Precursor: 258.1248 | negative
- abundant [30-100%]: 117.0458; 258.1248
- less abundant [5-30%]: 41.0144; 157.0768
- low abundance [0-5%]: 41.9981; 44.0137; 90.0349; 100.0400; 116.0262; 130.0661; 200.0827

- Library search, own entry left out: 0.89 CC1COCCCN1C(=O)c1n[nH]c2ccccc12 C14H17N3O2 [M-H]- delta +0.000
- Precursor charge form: [M-H]-
- Possible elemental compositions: C14H17N3O2 (0.0 ppm), C6H19ClFN7O (-1.1 ppm), C7H17N9S (-2.6 ppm), C9H20F3N3S (-3.6 ppm), C11H18FN3O3 (-4.4 ppm); 7 CHNOPSFCl formulas within 5 ppm
- what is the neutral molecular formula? C14H17N3O2
- Assign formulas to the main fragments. 117.0458 C7H5N2-
- Substructures: amide, benzene ring, pyrazole
- In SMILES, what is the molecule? CC1CN(C(=O)c2n[nH]c3ccccc23)CCCO1
- Instrument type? Orbitrap ID-X, MSn scans merged into one pseudo-MS2
- CE: NCE 20/40/45/60 merged
